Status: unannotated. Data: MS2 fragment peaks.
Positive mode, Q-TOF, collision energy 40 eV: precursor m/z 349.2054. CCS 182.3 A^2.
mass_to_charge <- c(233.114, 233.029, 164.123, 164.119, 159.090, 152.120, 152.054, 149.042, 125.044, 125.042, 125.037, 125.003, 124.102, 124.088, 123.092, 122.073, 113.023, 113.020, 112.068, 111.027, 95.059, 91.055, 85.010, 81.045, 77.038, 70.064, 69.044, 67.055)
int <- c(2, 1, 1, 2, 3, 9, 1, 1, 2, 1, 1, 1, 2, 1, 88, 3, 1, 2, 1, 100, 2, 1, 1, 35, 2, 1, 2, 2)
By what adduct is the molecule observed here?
[M+H]+
Anyone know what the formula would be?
C18H28N4OS
Propose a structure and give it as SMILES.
CCCn1cc(CNCC(c2ccc(C)s2)N2CCOCC2)cn1
